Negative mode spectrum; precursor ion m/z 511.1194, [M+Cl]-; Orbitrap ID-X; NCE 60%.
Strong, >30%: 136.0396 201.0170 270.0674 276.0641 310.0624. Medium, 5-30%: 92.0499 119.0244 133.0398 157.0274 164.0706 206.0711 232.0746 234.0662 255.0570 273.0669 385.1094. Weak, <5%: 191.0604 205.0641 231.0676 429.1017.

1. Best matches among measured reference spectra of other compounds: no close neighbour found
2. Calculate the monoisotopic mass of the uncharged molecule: 476.1496
3. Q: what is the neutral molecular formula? C25H21FN4O5
4. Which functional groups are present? ester, amide, benzene ring, pyridine, pyrimidine, aryl fluoride
5. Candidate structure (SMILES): CCOC(=O)c1ccccc1NC(=O)Cn1c(=O)n(Cc2ccc(F)cc2)c(=O)c2ncccc21
